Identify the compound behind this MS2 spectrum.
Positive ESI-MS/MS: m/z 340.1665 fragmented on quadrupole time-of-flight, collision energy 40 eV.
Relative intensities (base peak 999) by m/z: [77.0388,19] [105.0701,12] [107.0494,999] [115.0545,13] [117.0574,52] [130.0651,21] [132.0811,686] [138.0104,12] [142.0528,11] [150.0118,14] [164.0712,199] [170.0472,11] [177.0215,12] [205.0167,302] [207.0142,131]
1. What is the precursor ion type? [M+H]+
2. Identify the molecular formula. C19H21N3O3
3. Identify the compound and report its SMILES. NC(=O)COc1ccc(CNC(=O)CN2CCc3ccccc32)cc1
4. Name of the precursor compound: 2-(4-{[2-(2,3-dihydro-1H-indol-1-yl)acetamido]methyl}phenoxy)acetamide
